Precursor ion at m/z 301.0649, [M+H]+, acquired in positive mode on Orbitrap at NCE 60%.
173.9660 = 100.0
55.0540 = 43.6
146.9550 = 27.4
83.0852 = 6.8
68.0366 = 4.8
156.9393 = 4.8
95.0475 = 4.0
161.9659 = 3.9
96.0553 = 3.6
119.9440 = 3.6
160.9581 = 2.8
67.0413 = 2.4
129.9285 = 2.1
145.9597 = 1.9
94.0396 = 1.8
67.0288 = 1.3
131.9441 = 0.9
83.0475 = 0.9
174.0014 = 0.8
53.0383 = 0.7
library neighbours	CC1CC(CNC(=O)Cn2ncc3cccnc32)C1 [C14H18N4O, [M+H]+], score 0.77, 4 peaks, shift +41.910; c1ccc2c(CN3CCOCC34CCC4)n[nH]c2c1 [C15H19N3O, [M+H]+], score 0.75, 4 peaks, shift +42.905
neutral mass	300.0586
formula	C11H17BrN4O
smiles	Nc1nn(CC(=O)NC2CCCCC2)cc1Br
